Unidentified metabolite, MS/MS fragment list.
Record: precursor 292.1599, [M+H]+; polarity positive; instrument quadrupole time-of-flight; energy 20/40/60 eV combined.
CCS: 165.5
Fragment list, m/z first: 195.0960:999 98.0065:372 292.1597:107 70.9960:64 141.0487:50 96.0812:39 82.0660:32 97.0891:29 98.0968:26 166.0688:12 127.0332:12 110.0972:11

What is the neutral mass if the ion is [M+H]+? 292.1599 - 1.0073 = 291.1526 Da.
Only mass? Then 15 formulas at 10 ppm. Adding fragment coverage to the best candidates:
C11H22FN5OS -1.0 ppm, 100%
C14H21N5S +2.9 ppm, 100%
C11H19F2N5O2 +6.7 ppm, 100%
Result: C14H21N5S (+2.9 ppm, RDBE 7). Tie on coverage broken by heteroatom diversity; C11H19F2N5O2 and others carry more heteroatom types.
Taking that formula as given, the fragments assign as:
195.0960 C10H15N2S+, loss of C4H7N3
141.0487 C6H9N2S+, loss of C8H13N3
98.0065 C4H4NS+, loss of C10H18N4
96.0812 C6H10N+, loss of C8H12N4S
82.0660 C5H8N+, loss of C9H14N4S
We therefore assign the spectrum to Cc1nc(C)n(CC2CCCCN2Cc2cscn2)n1, a compound of formula C14H21N5S.
